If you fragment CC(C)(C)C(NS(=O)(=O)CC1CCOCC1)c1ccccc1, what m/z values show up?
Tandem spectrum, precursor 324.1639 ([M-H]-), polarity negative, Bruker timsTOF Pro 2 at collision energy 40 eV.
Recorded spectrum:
**HIGH** 163.0435 [C6H11O3S-]
**MID** 63.9630 [O2S-] 64.9708 [HO2S-] 168.0129 [C7H6NO2S-]
